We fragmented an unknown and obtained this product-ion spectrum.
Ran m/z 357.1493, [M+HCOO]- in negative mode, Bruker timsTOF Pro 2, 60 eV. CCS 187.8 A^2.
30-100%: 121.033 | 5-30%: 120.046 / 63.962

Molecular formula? C15H24N2O3S. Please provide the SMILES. CCC(Nc1ccc(CS(=O)(=O)C(C)(C)C)cc1)C(N)=O. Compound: 2-({4-[(2-methylpropane-2-sulfonyl)methyl]phenyl}amino)butanamide.
